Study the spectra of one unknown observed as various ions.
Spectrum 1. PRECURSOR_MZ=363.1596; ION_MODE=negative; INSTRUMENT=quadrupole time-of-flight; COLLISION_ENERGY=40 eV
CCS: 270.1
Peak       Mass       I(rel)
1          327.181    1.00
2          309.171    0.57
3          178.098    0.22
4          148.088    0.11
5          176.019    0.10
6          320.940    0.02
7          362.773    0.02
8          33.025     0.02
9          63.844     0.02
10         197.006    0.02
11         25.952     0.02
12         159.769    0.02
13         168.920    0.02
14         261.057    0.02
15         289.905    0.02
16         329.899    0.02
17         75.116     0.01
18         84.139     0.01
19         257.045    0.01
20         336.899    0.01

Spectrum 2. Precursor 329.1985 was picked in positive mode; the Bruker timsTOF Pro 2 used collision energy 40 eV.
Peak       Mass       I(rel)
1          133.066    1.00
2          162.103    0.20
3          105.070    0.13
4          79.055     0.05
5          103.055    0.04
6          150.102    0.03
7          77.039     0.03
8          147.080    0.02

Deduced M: 328.1902 from 363.1596 as [M+Cl]-, 328.1912 from 329.1985 as [M+H]+.
{"formula": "C18H24N4O2", "fragments": "from the [M+Cl]- precursor, 327.181 C18H23N4O2-, 309.171 C18H21N4O-, 178.098 C9H12N3O-, 148.088 C8H10N3-", "smiles": "CCc1ccc(C(=O)NCC2CC(c3nnc(C)[nH]3)CC2O)cc1"}
